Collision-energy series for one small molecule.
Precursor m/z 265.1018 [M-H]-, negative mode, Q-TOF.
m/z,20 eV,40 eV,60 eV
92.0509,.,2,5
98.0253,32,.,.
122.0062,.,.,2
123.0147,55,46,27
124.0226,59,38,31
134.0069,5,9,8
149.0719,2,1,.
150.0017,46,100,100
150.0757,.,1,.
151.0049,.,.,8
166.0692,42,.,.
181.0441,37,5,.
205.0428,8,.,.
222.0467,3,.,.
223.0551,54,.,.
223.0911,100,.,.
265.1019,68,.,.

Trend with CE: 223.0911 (C11H15N2OS-) dominant early, 150.0017 (C7H4NOS-) dominant late.
Top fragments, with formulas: 223.0911 C11H15N2OS-; 223.0551 C10H11N2O2S-; 181.0441 C8H9N2OS-; 166.0692 C9H12NS-; 150.0017 C7H4NOS-; 124.0226 C6H6NS-; 123.0147 C6H5NS-; 98.0253 C4H4NO2-
Formula: C13H18N2O2S
Annotation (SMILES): CC(=O)NCC(=O)Nc1ccccc1SC(C)C
Compound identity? 2-acetamido-N-[2-(propan-2-ylsulfanyl)phenyl]acetamide
